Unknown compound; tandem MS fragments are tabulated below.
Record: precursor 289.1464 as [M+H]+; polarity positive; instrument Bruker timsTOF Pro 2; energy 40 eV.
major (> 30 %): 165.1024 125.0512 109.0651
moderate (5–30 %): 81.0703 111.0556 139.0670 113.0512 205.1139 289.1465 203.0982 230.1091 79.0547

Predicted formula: C15H17FN4O. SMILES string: Cc1nnc(C23CCCC2CN(c2ncccc2F)C3)o1.
